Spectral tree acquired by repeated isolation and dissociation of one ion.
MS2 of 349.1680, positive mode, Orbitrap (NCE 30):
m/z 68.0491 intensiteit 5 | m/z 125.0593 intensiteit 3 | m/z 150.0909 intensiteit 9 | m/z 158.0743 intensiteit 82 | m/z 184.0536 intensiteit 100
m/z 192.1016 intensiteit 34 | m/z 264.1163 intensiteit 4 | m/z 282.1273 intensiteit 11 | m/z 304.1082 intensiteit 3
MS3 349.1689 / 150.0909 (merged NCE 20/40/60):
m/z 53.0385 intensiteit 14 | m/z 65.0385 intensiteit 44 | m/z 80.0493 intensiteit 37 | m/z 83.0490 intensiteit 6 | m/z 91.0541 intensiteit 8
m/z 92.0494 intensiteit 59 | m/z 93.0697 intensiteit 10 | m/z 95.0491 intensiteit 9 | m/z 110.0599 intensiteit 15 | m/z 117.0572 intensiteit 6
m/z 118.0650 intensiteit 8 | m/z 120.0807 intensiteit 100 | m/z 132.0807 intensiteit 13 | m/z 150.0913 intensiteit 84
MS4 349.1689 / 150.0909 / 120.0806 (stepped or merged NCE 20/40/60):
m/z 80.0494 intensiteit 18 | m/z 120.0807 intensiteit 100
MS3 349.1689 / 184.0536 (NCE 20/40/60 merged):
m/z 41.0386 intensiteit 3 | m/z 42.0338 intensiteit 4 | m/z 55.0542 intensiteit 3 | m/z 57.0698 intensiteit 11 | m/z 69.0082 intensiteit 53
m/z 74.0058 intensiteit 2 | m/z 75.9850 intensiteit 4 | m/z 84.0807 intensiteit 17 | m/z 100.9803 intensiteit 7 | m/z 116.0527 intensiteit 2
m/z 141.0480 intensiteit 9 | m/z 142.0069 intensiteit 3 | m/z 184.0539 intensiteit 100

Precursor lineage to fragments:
C17H25N4O2S+, minus C8H13N3OS gives C9H12NO+, minus CH2O gives C8H10N+
C17H25N4O2S+, minus C10H15NO gives C7H10N3OS+
Ion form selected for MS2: [M+H]+. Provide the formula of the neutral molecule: C17H24N4O2S. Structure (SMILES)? C1(CC(=O)Nc2nnc(CC(C)C)s2)(n2cccc2)CCOCC1. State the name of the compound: EiM08-38804.
